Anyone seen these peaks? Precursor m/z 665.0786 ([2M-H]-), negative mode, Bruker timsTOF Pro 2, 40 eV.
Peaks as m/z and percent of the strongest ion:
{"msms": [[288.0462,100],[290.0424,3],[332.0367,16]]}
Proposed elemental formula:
C13H16ClNO5S
Resolved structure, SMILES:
Cc1cc(Cl)ccc1S(=O)(=O)N1CCOCC1CC(=O)O
